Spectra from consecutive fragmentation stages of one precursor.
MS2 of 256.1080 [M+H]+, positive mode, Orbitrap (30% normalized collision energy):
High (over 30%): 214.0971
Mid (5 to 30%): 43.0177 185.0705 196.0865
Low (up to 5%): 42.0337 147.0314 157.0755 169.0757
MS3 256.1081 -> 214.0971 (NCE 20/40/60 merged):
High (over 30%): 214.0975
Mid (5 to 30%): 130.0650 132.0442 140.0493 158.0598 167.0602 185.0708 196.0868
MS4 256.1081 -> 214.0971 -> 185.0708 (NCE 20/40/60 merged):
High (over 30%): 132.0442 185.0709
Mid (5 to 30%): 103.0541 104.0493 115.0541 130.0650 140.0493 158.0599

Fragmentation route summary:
C14H14N3O2+ -(C2H2O)-> C12H12N3O+ -(CH3N)-> C11H9N2O+
1. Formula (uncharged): C14H13N3O2
2. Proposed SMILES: c1cccc2c1C1(CN(C(C)=O)CC1C#N)C(=O)N2
